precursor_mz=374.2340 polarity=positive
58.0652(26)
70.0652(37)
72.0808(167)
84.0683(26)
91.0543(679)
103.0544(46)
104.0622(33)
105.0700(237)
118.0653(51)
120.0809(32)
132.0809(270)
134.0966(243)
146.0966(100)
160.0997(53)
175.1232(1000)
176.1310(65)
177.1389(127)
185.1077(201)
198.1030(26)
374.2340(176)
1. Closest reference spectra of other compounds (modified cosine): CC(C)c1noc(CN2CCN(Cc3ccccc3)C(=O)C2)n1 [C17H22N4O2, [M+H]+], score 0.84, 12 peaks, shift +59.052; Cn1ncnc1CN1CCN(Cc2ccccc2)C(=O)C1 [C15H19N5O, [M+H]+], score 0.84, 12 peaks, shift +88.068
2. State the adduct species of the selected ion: [M+H]+
3. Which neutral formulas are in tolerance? C23H27N5 (+0.2 ppm), C20H28FN5O (-2.9 ppm), C22H32ClN3 (-4.7 ppm); 17 CHNOPSFCl formulas within 5 ppm
4. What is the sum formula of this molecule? C23H27N5
5. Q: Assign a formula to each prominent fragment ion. 185.1077 C12H13N2+, 177.1389 C11H17N2+, 175.1232 C11H15N2+, 134.0966 C9H12N+, 132.0809 C9H10N+, 105.0700 C8H9+, 91.0543 C7H7+, 72.0808 C4H10N+
6. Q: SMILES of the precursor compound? Cc1nn(-c2ccccc2)c(C)c1C=NN1CCN(Cc2ccccc2)CC1
7. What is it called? SANT-1
8. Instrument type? Orbitrap ID-X
9. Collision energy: stepped or merged NCE 20/30/60
